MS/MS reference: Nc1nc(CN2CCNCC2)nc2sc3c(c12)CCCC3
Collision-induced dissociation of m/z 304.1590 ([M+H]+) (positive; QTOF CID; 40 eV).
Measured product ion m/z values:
major (above 30% of base peak): 218.0753
moderate (5-30%): 191.0643	201.0491	304.1603
minor (below 5%): 160.0227	176.0536	261.1182
